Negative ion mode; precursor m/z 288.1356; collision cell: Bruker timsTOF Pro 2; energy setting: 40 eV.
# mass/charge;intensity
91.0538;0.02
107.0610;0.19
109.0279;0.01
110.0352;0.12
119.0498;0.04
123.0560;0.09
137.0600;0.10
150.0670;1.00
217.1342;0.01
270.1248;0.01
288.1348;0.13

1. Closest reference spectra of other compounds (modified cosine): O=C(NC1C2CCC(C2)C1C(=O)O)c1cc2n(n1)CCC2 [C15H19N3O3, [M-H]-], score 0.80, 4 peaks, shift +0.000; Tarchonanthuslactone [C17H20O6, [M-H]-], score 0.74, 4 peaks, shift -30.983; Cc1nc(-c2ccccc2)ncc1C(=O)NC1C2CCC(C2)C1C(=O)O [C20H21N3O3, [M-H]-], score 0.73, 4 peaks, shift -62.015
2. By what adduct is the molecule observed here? [M-H]-
3. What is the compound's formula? C15H19N3O3
4. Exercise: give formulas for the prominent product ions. 150.0670 C7H8N3O-, 110.0352 C4H4N3O-, 107.0610 C6H7N2-
5. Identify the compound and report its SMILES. O=C(NC1C2CCC(C2)C1C(=O)O)c1cnn(C2CC2)c1
